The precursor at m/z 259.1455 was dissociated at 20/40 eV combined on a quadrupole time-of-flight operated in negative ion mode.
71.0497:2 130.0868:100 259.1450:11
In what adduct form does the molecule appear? [M-H]-. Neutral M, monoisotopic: 260.1525. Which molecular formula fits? C15H20N2O2. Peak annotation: 130.0868 C6H12NO2-. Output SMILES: CC(C)C(O)C(=O)N(C)Cc1cccc2[nH]ccc12.
